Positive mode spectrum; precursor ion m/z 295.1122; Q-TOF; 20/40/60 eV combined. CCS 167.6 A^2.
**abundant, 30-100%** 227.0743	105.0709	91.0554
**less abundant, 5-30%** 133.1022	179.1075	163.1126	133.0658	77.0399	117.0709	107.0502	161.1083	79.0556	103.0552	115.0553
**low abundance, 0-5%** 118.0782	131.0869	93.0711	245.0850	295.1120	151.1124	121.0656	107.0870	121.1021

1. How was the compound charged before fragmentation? [M+H]+
2. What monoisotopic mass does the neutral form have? 294.1038
3. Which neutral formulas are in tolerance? C11H19FN2O4S (-0.1 ppm), C12H12F2N6O (+2.9 ppm), C14H18N2O3S (+3.8 ppm); 39 CHNOPSFCl formulas within 10 ppm
4. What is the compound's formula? C14H18N2O3S
5. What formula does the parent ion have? C14H19N2O3S+
6. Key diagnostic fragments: 77.0399 = phenyl
7. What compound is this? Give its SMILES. COc1ccc(S(=O)(=O)n2cccn2)cc1C(C)(C)C
